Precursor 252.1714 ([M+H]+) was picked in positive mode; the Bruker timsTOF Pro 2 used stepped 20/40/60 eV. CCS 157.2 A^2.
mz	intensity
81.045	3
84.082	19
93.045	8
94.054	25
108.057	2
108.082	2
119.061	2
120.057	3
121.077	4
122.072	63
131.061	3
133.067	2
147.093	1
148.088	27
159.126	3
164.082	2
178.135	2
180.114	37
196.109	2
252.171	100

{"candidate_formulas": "C10H22FN3O3 (-1.6 ppm), C13H21N3O2 (+3.0 ppm), C11H26NO3P (-3.6 ppm), C12H26ClNO2 (-4.3 ppm); 5 CHNOPSFCl formulas within 10 ppm", "formula": "C13H21N3O2", "smiles": "COCC1CN(Cc2ncccn2)CC(C)(C)O1"}
